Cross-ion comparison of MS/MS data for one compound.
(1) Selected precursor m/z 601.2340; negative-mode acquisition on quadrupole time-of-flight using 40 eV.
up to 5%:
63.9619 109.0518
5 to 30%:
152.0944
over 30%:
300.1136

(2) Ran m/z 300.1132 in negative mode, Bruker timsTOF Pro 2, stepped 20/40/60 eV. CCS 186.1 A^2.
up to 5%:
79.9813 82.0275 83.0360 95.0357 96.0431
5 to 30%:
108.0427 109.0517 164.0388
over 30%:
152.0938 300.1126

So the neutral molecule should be 301.1206 from 601.2340 as [2M-H]-, 301.1205 from 300.1132 as [M-H]-.
- Molecular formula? C11H19N5O3S
- Fragment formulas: from the [2M-H]- precursor, 300.1136 C11H18N5O3S-; 152.0944 C6H10N5-; 63.9619 O2S-
- SMILES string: O=S(=O)(CC1CCOC1)N1CCN(c2nc[nH]n2)CC1
- State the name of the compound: 1-[(oxolan-3-yl)methanesulfonyl]-4-(1H-1,2,4-triazol-3-yl)piperazine
